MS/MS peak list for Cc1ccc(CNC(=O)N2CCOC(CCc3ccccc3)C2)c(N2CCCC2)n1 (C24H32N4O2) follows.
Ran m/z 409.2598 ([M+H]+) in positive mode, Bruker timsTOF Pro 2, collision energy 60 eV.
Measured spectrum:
{"mz_values": [77.0385,79.0541,91.0545,106.0653,121.0765,131.0857,146.0900,160.0996,161.1075,163.1234,173.1078,175.1234],
 "intensity_values": [9,11,10,72,15,23,8,11,21,50,9,100]}
